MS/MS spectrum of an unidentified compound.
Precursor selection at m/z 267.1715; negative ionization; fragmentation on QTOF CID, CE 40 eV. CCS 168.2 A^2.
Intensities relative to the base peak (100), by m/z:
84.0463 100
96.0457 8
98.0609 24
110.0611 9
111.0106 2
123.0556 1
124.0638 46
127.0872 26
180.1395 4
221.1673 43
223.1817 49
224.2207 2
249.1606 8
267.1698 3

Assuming [M-H]-, subtracting the adduct gives 267.1715 + 1.0073 = 268.1788 Da for the neutral.
Within 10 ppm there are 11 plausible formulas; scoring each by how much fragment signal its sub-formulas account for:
C14H24N2O3 +0.3 ppm, 99%
C7H24N8OS -2.2 ppm, 50%
C8H25N6O2P +4.2 ppm, 93%
C7H21FN8O2 +6.1 ppm, 80%
C12H23F3N2O +9.4 ppm, 49%
The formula C14H24N2O3 best accounts for the observed fragments, at +0.3 ppm and RDBE 4.
Candidate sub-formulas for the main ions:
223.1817 C13H23N2O-, loss of carbon dioxide (CO2)
221.1673 C13H21N2O-, loss of formic acid (or H2O + CO) (CH2O2)
127.0872 C6H11N2O-, loss of C8H12O2
124.0638 C6H8N2O-, loss of C8H15O2
110.0611 C6H8NO-, loss of C8H15NO2
98.0609 C5H8NO-, loss of C9H15NO2
84.0463 C4H6NO-, loss of C10H17NO2
Substructure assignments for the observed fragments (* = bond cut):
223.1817 *C1CC1C(=O)NCCNC1CCCCCC1
221.1673 *C1CC1C(=O)NCCNC1CCCCCC1
127.0872 *NCCNC(=O)C1CC1*
124.0638 *NCCNC(=O)C1CC1*
Output: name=rac-(1R,2R)-2-{[2-(cycloheptylamino)ethyl]carbamoyl}cyclopropane-1-carboxylic acid; formula=C14H24N2O3; smiles=C1CCCCCC1NCCNC(=O)C1CC1C(=O)O
